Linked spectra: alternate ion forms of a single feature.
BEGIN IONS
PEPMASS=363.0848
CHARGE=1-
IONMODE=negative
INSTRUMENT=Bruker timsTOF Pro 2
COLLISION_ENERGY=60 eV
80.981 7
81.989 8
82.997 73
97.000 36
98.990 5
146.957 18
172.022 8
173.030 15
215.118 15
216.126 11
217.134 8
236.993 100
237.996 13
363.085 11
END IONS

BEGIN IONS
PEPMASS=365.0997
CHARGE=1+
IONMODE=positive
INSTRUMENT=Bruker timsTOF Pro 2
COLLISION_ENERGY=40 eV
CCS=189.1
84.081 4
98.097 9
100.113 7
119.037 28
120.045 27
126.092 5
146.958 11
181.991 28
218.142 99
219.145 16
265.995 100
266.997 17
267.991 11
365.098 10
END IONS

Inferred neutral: 364.0921 from 363.0848 as [M-H]-, 364.0924 from 365.0997 as [M+H]+
formula	C17H20N2O3S2
fragments	from the [M+H]+ precursor, 265.995 C11H8NO3S2+, 218.142 C13H18N2O+, 181.991 C7H4NO3S+, 120.045 C7H6NO+, 119.037 C7H5NO+
smiles	CC1CCCN(C(=O)c2ccc(NS(=O)(=O)c3cccs3)cc2)C1
name	N-[4-(3-methylpiperidine-1-carbonyl)phenyl]thiophene-2-sulfonamide
